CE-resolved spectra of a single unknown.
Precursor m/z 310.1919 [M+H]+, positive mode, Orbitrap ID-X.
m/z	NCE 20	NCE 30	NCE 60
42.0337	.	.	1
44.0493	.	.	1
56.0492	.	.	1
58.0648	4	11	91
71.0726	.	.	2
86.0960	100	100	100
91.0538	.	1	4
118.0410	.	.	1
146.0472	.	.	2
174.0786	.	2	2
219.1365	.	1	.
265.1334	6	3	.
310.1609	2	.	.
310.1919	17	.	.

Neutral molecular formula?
C19H23N3O
Identify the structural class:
Organoheterocyclic compounds > Benzopyrazoles > Indazoles
Best-matching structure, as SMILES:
CN(C)CCCOc1nn(Cc2ccccc2)c2ccccc12
Which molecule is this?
Benzydamine
